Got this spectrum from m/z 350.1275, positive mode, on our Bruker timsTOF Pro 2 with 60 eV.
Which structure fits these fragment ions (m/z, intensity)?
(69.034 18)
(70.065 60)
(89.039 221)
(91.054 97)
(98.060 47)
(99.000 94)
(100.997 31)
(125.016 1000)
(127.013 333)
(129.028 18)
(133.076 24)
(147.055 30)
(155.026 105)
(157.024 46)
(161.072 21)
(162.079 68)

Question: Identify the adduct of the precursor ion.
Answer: [M+H]+
Question: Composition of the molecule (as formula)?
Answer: C17H20ClN3O3
Question: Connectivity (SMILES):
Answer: CCC(=O)N1CCC(c2nc(Cc3cc(Cl)ccc3OC)no2)C1
